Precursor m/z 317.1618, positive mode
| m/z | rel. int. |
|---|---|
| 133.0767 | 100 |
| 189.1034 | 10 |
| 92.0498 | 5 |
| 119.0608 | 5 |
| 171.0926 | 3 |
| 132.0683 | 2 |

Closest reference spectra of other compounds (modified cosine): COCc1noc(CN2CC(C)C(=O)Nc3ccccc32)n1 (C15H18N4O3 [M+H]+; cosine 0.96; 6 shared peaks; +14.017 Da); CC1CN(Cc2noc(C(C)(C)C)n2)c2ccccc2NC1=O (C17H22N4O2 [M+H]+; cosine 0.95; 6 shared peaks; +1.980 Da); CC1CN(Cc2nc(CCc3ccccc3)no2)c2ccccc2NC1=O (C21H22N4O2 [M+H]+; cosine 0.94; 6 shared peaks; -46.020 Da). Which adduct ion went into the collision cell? [M+H]+. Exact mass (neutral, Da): 316.1535. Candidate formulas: C13H21FN4O4 (-0.5 ppm), C16H20N4O3 (+3.1 ppm), C12H26ClFN2O4 (-6.3 ppm), C11H26F2N4S2 (-6.9 ppm), C16H23ClF2N2 (+8.7 ppm); 35 CHNOPSFCl formulas within 10 ppm. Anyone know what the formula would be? C16H20N4O3. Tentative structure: COCCc1noc(CN2CC(C)C(=O)Nc3ccccc32)n1. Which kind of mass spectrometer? Bruker timsTOF Pro 2. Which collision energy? 40 eV. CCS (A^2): 166.1.
